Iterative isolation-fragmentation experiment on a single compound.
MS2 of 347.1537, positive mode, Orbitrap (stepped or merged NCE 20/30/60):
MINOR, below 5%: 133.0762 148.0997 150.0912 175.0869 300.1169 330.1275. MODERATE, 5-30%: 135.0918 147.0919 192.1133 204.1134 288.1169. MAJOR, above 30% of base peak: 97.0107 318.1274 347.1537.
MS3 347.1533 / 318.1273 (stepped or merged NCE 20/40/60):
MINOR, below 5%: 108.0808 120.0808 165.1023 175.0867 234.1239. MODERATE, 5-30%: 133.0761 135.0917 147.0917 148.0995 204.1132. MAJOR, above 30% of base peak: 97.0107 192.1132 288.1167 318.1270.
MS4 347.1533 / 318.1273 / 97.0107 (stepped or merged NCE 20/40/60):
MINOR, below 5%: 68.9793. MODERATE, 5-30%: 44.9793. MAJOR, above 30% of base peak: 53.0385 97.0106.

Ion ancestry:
C17H23N4O2S+, minus CH3N gives C16H20N3O2S+, minus C11H15N3O2 gives C5H5S+
Adduct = [M+H]+
Formula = C17H22N4O2S
Smiles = O=C(CN1CCc2[nH]cnc2C12CCOCC2)NCc1cccs1
